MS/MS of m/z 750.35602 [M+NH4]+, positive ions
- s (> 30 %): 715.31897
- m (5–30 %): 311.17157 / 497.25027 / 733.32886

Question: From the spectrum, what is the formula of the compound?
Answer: C36H44N8O9
Question: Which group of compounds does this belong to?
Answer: Amino acids, peptides, and analogues
Question: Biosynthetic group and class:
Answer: Amino acids and Peptides > Oligopeptides
Question: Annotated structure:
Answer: CC(C)C1NC(=O)CNC(=O)C2CCCN2C(=O)C(Cc2c[nH]c3ccccc23)NC(=O)CNC(=O)C(C(O)c2ccc(O)cc2)NC(=O)CNC1=O
Question: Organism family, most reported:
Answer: Trichocomaceae
Question: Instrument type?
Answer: Orbitrap ID-X
Question: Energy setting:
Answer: 15% (normalized)
